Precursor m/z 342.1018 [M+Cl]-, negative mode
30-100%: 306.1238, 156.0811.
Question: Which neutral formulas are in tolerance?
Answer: C11H22F4NO2P (-0.1 ppm), C12H22ClF4NO (-0.7 ppm), C18H17N3O2 (+1.0 ppm), C15H21ClF3N (+3.0 ppm), C13H18ClN7 (+3.8 ppm); 18 CHNOPSFCl formulas within 5 ppm
Question: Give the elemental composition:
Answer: C18H17N3O2
Question: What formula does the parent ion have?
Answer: C18H17ClN3O2-
Question: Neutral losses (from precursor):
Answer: ClH (hydrogen chloride) to 306.1238
Question: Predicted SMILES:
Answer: COc1ccc(NC(=O)C(c2ccccc2)n2cccc2)cn1
Question: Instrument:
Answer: Orbitrap ID-X
Question: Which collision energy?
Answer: NCE 20%
